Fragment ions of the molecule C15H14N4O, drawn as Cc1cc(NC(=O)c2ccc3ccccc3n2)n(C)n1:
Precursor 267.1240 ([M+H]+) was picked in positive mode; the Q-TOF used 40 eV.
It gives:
strong (>30%): 138.0665 [C6H8N3O+] 130.0654 [C9H8N+] 128.0497 [C9H6N+]
medium (5-30%): 110.0715 [C5H8N3+]
weak (<5%): 103.0542 101.0388 77.0381 [C6H5+] 69.0442
